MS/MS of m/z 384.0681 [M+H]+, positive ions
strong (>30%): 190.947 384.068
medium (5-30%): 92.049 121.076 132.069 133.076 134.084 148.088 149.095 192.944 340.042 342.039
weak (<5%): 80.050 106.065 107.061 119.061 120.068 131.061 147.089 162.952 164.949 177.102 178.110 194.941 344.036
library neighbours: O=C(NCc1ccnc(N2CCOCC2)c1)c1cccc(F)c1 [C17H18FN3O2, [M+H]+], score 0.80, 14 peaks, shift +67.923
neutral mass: 383.0604
formula: C17H16Cl2FN3O2
groups: amide; benzene ring; pyridine; morpholine; aryl fluoride; aryl chloride
smiles: O=C(NCc1ccnc(N2CCOCC2)c1)c1cc(F)c(Cl)cc1Cl
instrument: Bruker timsTOF Pro 2
collision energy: 20/40/60 eV combined
ccs: 190.6
